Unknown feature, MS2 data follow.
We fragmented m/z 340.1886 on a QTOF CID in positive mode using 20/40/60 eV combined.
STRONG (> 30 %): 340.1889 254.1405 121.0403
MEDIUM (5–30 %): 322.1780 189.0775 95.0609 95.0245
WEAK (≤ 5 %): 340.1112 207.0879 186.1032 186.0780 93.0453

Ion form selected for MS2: [M+H]+. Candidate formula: C17H21N7O. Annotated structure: O=C(Nc1cc(C2CCCC2)[nH]n1)c1ccn(CCn2cccn2)n1.
